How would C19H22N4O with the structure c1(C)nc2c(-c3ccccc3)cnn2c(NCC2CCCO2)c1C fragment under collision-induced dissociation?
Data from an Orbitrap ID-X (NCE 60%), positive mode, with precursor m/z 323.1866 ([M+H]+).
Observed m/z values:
strong (>30%): 43.0178 [C2H3O+] 57.0698 [C4H9+] 67.0541 [C5H7+] 85.0647 [C5H9O+] 143.0604 212.1185 [C13H14N3+] 239.1294 [C14H15N4+]
medium (5-30%): 41.0386 [C3H5+] 55.0542 [C4H7+] 56.0494 [C3H6N+] 57.0334 [C3H5O+] 97.0760 181.0762 222.1030 [C14H12N3+]
weak (<5%): 65.0385 [C5H5+] 195.0918 197.0950 211.1105 224.1182 [C14H14N3+] 238.1221
